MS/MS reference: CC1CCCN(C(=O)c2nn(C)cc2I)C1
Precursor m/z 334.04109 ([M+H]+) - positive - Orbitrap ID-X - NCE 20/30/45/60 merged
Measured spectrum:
42.03370(31) = C2H4N+
53.02581(20) = C3H3N+
80.03658(129) = C4H4N2+
98.09609(31) = C6H12N+
108.03150(55) = C5H4N2O+
234.93620(999) = C5H4IN2O+
334.04079(770) = C11H17IN3O+
